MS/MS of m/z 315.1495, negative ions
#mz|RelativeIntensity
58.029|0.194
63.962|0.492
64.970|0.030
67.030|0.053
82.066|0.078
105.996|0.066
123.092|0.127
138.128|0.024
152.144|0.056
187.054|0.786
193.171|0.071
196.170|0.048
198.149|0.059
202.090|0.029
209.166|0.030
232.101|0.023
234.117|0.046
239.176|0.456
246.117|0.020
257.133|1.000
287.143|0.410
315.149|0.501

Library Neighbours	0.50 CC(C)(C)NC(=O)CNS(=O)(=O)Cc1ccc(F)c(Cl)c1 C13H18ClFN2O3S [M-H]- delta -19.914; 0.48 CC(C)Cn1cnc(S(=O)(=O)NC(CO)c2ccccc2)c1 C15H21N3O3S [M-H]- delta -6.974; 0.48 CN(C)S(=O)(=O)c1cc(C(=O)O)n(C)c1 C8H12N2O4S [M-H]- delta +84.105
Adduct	[M-H]-
Formula	C13H24N4O3S
Fragments	234.117 C10H20NO3S-, 152.144 C10H18N-, 105.996 C2H4NO2S-, 82.066 C5H8N-, 67.030 C3H3N2-, 64.970 HO2S-, 63.962 O2S-
Smiles	CCC(CC)C1CC(NS(=O)(=O)c2cn(C)nn2)CCO1
Instrument	Orbitrap ID-X
Collision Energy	NCE 20%
